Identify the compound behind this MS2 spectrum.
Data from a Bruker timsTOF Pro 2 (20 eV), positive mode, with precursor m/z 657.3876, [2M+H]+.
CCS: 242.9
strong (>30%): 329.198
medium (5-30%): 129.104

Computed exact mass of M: 328.1899. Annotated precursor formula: C36H49N8O4+. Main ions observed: 329.198 C18H25N4O2+; 129.104 C6H13N2O+. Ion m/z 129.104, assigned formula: C6H13N2O+. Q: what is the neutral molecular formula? C18H24N4O2. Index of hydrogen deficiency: 9. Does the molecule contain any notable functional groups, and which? amide; urea; benzene ring; indole; pyrrolidine. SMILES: CC(=O)N1CCC(NC(=O)NCCc2c[nH]c3cc(C)ccc23)C1. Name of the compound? 3-[(3R)-1-acetylpyrrolidin-3-yl]-1-[2-(6-methyl-1H-indol-3-yl)ethyl]urea.
